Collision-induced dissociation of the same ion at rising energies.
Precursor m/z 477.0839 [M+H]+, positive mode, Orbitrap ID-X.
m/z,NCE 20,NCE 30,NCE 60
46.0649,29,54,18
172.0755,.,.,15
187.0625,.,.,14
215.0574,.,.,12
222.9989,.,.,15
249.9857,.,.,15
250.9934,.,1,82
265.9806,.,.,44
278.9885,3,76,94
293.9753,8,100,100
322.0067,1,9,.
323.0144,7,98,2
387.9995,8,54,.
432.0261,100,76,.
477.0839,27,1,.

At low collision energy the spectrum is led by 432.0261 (C20H19BrNO3S+); at high energy, 293.9753 (C12H9BrNO3+) takes over.
1. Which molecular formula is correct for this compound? C22H25BrN2O3S
2. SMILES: S(Cc1c(C(=O)OCC)c2c(CN(C)C)c(O)c(Br)cc2n1C)c1ccccc1
3. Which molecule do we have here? Arbidol
